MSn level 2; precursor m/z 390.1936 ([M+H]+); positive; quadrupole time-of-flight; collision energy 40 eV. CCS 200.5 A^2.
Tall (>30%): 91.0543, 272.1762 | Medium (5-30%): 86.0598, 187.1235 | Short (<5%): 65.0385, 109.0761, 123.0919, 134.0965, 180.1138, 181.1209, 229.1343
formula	C22H23N5O2
name	5-[3-(1-benzyl-3,5-dimethyl-1H-pyrazol-4-yl)morpholine-4-carbonyl]-1H-pyrrole-2-carbonitrile
smiles	O1CCN(C(=O)c2ccc(C#N)[nH]2)C(c2c(C)nn(Cc3ccccc3)c2C)C1
